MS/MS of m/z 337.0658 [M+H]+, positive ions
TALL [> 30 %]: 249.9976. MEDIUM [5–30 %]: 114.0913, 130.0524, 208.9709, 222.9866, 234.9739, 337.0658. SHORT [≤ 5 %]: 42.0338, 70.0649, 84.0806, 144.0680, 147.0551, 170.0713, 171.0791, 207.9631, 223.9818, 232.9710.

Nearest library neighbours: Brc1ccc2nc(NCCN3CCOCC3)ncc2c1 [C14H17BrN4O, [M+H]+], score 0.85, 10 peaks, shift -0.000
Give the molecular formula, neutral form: C14H17BrN4O
Name: 5-bromo-N-[2-(morpholin-4-yl)ethyl]-1,7-naphthyridin-8-amine
Any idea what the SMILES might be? Brc1cnc(NCCN2CCOCC2)c2ncccc12
Which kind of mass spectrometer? Orbitrap ID-X
Which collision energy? merged NCE 20/30/60
